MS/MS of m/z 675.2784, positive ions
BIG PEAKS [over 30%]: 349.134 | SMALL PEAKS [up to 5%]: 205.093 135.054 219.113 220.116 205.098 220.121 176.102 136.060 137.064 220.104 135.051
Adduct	[2M+Na]+
Neutral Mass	326.1442
Formula	C16H20F2N2O3
Name	1-[2-(2,4-difluorophenoxy)-3-methylbutanoyl]pyrrolidine-3-carboxamide
Smiles	CC(C)C(Oc1ccc(F)cc1F)C(=O)N1CCC(C(N)=O)C1
Instrument	Bruker timsTOF Pro 2
Collision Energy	stepped 20/40/60 eV
Ccs	246.7
